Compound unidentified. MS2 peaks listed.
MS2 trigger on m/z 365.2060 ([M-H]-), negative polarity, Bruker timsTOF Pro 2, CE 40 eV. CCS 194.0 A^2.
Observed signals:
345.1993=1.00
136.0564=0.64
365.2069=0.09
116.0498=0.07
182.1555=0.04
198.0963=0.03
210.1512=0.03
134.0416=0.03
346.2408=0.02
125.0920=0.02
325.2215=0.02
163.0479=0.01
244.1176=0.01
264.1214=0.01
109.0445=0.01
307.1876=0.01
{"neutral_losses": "FH (hydrogen fluoride) to 345.1993", "formula": "C20H28F2N2O2", "smiles": "c1cc(C(F)F)ccc1CNC(=O)C1CCC(NC(=O)C(C)(C)C)CC1", "name": "N-{[4-(difluoromethyl)phenyl]methyl}-4-(2,2-dimethylpropanamido)cyclohexane-1-carboxamide"}
